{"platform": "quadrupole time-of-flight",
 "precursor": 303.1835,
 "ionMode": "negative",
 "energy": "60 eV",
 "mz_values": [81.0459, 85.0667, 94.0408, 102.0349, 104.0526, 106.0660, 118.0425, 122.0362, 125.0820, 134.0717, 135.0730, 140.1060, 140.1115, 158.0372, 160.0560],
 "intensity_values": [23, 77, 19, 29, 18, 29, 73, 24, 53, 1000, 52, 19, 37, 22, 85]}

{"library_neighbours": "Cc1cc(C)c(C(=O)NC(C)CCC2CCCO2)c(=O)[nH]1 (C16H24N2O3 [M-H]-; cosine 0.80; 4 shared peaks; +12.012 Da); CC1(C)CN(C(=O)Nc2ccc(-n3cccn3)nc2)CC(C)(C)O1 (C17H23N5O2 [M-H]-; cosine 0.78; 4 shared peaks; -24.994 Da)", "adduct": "[M-H]-", "neutral_mass": "304.1899", "formula": "C16H24N4O2", "smiles": "CCCC1(CO)CCN(C(=O)Nc2ccc(C3CC3)nn2)C1", "name": "N-(6-cyclopropylpyridazin-3-yl)-3-(hydroxymethyl)-3-propylpyrrolidine-1-carboxamide"}
